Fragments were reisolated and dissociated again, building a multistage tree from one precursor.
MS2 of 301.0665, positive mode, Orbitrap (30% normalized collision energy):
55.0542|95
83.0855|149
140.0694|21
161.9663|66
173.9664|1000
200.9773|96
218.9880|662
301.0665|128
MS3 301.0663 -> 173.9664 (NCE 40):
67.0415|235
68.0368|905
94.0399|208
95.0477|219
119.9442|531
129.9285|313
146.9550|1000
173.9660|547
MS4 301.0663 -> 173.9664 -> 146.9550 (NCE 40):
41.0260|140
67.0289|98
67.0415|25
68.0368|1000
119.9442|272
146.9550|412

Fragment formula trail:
C11H18BrN4O+ -(C7H13NO)-> C4H5BrN3+ -(CHN)-> C3H4BrN2+
{"adduct": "[M+H]+", "formula": "C11H17BrN4O", "smiles": "Nc1nn(CC(=O)NC2CCCCC2)cc1Br"}
